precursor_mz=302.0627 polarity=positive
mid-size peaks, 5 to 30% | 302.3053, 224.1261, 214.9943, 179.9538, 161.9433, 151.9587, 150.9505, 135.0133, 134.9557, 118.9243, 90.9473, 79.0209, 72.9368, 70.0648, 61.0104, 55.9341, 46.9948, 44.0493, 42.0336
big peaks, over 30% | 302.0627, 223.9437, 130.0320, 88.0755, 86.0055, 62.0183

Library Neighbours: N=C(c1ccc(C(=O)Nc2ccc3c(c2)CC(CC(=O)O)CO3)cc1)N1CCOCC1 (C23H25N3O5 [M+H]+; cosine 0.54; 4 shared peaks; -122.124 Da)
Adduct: [M+H]+
Candidate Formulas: C11H15N3O3S2 (-0.2 ppm), C7H11F3N5O3P (+0.9 ppm), C10H15Cl2F2N3O (-2.0 ppm), C11H13ClFN5S (-3.3 ppm), C8H13F2N3O5S (+3.4 ppm); 25 CHNOPSFCl formulas within 5 ppm
Formula: C11H15N3O3S2
Fragments: 214.9943 C7H7N2O2S2+; 135.0133 C7H5NS+; 130.0320 C5H8NOS+; 88.0755 C4H10NO+; 86.0055 C3H4NS+; 70.0648 C4H8N+; 46.9948 CH3S+; 44.0493 C2H6N+
Name: N-(4-sulfamoylphenyl)morpholine-4-carbothioamide
Smiles: NS(=O)(=O)c1ccc(NC(=S)N2CCOCC2)cc1
Instrument: Orbitrap ID-X
Collision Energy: NCE 20/30/60 merged
